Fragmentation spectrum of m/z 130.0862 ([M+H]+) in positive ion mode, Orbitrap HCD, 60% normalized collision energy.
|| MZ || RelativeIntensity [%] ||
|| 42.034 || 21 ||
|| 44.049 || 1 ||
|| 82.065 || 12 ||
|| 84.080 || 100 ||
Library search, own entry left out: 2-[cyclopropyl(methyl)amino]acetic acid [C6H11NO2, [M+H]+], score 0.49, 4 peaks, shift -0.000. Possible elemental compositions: C6H11NO2 (-0.4 ppm). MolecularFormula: C6H11NO2. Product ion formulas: 84.080 C5H10N+; 82.065 C5H8N+; 42.034 C2H4N+. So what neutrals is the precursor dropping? CH2O2 (formic acid (or H2O + CO)) to 84.080. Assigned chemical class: Carboxylic acids and derivatives. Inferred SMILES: CN1CCCC1C(=O)O. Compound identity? N-Methyl-L-proline. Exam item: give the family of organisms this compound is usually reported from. Rutaceae.
